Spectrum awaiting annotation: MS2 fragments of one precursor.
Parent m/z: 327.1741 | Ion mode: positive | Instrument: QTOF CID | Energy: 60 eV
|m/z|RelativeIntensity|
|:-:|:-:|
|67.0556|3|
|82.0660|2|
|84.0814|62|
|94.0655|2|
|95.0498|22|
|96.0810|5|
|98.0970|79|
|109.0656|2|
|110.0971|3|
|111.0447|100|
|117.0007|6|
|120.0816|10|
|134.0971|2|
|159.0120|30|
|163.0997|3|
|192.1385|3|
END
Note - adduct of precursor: [M+H]+. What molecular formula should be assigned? C16H26N2O3S. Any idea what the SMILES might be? c1c(C)oc(C)c1S(=O)(=O)N1CCC(CN2CCCC2)CC1.
